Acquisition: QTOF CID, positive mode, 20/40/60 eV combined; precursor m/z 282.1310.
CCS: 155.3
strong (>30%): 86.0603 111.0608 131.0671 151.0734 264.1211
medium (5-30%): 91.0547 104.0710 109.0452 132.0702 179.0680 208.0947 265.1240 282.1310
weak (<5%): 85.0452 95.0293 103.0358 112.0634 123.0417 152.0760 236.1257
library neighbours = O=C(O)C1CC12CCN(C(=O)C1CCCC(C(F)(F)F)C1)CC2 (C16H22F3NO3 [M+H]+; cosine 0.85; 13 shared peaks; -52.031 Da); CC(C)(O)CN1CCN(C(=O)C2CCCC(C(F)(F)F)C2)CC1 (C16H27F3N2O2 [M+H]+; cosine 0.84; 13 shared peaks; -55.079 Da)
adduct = [M+H]+
formula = C12H18F3NO3
fragments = 264.1211 C12H17F3NO2+; 131.0671 C7H9F2+; 111.0608 C7H8F+
smiles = FC(F)(F)C1CCCCC1C(=O)NCC(C)C(=O)O
